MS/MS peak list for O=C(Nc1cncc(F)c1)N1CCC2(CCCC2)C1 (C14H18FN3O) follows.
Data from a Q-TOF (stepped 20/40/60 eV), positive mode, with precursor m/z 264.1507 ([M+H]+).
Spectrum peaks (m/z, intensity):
| m/z | rel. int. | ion |
|---|---|---|
| 84.025 | 4 |  |
| 96.025 | 6 | C5H3FN+ |
| 126.128 | 20 | C8H16N+ |
| 139.031 | 100 | C6H4FN2O+ |
| 264.151 | 31 | C14H19FN3O+ |
